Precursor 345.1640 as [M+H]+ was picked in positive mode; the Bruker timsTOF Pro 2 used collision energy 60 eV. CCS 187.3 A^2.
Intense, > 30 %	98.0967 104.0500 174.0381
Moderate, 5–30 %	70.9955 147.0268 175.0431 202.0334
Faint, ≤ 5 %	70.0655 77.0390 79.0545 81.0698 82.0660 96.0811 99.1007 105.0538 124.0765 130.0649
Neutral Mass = 344.1558
Formula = C19H24N2O2S
Fragments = 202.0334 C11H8NOS+; 174.0381 C10H8NS+; 104.0500 C7H6N+; 98.0967 C6H12N+; 77.0390 C6H5+
Diagnostic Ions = 77.0390 = phenyl
Smiles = CCOC1CCN(C(=O)Cc2csc(-c3ccccc3)n2)CC1C
